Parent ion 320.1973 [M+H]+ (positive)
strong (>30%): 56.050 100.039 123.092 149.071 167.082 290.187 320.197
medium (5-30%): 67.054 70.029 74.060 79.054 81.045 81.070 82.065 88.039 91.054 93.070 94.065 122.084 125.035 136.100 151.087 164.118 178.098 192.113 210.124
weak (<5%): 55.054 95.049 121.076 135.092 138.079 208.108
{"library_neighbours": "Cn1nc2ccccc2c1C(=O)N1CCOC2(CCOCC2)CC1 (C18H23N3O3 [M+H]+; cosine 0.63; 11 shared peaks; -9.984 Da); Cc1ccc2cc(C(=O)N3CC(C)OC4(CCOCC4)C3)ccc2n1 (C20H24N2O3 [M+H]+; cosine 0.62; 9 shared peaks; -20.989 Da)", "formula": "C17H25N3O3", "fragments": "290.187 C16H24N3O2+; 149.071 C8H9N2O+; 123.092 C7H11N2+; 100.039 C4H6NO2+; 56.050 C3H6N+", "neutral_losses": "CH2O (formaldehyde) to 290.187", "groups": "amide; imidazole", "smiles": "O=C(c1cnc2n1CCCC2)N1CCOC2(CCOCC2)CC1", "name": "10-{5H,6H,7H,8H-imidazo[1,2-a]pyridine-3-carbonyl}-3,7-dioxa-10-azaspiro[5.6]dodecane", "instrument": "Orbitrap ID-X", "collision_energy": "NCE 60%"}
